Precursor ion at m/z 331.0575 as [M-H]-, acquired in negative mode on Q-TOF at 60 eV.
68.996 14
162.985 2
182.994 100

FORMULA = C13H12ClF3N4O
PRECURSOR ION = C13H11ClF3N4O-
FRAGMENTS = 182.994 C5H3ClF3N2-; 68.996 CF3-
GROUPS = amide; pyridine; pyrazole; trifluoromethyl; aryl chloride
SMILES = Cc1c(Cl)c(C(F)(F)F)nn1CC(=O)NCc1cccnc1
NAME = 2-[4-chloro-5-methyl-3-(trifluoromethyl)-1H-pyrazol-1-yl]-N-[(pyridin-3-yl)methyl]acetamide
